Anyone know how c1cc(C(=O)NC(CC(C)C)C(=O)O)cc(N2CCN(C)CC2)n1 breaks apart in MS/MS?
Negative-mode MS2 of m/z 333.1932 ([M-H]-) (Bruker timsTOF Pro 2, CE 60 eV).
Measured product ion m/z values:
ion at 176.1197, 100
ion at 118.0530, 19
ion at 177.1280, 9
ion at 80.0506, 5
ion at 78.0355, 5
ion at 82.0657, 4
ion at 132.0538, 3
ion at 106.0685, 3
ion at 90.0340, 3
